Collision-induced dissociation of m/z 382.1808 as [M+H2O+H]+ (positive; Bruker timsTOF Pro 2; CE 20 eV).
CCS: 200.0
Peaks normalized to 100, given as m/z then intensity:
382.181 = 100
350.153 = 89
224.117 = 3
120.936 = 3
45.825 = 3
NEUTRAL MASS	363.1617
FORMULA	C18H25N3O3S
FRAGMENTS	350.153 C17H24N3O3S+
NEUTRAL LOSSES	CH4O (methanol) to 350.153
SMILES	COCC1(CNC(=O)c2ccc3c(c2)NC(=O)CCS3)CCNCC1
NAME	N-{[4-(methoxymethyl)piperidin-4-yl]methyl}-4-oxo-2,3,4,5-tetrahydro-1,5-benzothiazepine-7-carboxamide
